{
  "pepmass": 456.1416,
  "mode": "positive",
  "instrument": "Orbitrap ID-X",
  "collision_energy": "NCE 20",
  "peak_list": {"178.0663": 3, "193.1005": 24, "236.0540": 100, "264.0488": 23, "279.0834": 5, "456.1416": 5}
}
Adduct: [M+H]+. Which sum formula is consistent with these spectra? C20H26FN3O4S2. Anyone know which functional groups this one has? amide, lactam, sulfonamide, thioether, benzene ring, piperidine, aryl fluoride. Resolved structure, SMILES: C1CCN(C(=O)C2CSC3(c4ccc(F)cc4)CCC(=O)N23)C(CNS(C)(=O)=O)C1.
